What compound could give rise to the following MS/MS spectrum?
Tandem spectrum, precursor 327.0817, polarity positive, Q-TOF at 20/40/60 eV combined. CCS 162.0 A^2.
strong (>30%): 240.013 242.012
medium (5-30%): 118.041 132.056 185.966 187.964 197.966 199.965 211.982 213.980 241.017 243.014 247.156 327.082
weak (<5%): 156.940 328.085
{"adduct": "[M+H]+", "fragments": "240.013 C9H11BrN3+; 211.982 C7H7BrN3+; 197.966 C6H5BrN3+; 185.966 C5H5BrN3+; 118.041 C6H4N3+", "neutral_losses": "C4H9NO (morpholine) to 240.013", "formula": "C13H19BrN4O", "name": "4-{[1-(5-bromopyrimidin-4-yl)pyrrolidin-2-yl]methyl}morpholine", "smiles": "Brc1cncnc1N1CCCC1CN1CCOCC1"}
